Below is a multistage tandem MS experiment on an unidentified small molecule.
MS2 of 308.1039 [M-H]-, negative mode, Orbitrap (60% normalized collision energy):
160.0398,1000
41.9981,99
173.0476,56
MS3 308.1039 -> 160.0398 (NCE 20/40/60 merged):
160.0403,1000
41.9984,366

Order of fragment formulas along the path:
C17H14N3O3- -(C8H8N2O)-> C9H6NO2-
1. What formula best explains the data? C17H15N3O3
2. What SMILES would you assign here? Cc1ccc2c(c1)C(=O)N(C(C)C(=O)Nc1cccnc1)C2=O
